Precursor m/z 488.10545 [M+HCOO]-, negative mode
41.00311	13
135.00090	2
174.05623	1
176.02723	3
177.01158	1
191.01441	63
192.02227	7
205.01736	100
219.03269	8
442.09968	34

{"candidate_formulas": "C22H22ClN3O3S (+0.5 ppm), C16H23F2NO9S (+2.5 ppm), C31H13N3O (+3.1 ppm); 139 CHNOPSFCl formulas within 5 ppm", "formula": "C22H22ClN3O3S", "neutral_losses": "CH2O2 (formic acid from the adduct) to 442.09968", "smiles": "O=c1ccc(-c2ccc(Cl)cc2)nn1CCNS(=O)(=O)c1ccc2c(c1)CCCC2", "instrument": "Orbitrap ID-X, MSn scans merged into one pseudo-MS2", "collision_energy": "stepped or merged NCE 15/20/40/60"}
